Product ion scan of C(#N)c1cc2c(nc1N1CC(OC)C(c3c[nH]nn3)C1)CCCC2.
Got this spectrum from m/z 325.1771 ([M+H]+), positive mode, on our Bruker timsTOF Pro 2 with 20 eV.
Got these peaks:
**30-100%** 265.1450 325.1769
**5-30%** 80.0494 112.0758 186.1033 230.1287 236.1185 238.1344 239.1320 270.1608 280.1441 297.1706
**0-5%** 198.1025 224.1181 254.1307 293.1502
Ion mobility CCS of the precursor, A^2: 176.9
